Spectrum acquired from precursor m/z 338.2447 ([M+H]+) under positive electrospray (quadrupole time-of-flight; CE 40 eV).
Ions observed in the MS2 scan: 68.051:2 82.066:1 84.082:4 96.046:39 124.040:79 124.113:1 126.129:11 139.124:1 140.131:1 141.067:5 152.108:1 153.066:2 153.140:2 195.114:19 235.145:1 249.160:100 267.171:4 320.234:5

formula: C18H31N3O3
smiles: CCC1CN(C(=O)c2oc(C)nc2C)C(CC)CN1CC(C)(C)O
